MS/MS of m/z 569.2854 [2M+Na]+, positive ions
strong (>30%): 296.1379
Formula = C15H19N3O2
Fragments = 296.1379 C15H19N3NaO2+
Instrument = Bruker timsTOF Pro 2
Collision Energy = stepped 20/40/60 eV
Ccs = 233.1
